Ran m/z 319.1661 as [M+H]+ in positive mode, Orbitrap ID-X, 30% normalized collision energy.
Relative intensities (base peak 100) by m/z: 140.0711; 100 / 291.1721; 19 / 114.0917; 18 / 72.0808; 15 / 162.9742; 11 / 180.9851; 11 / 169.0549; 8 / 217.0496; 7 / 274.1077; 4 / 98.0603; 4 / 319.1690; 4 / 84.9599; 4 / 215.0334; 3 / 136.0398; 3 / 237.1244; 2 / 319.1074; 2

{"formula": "C17H22N2O4", "smiles": "CCCOc1ccccc1N1C(=O)CC(N2CCOCC2)C1=O"}
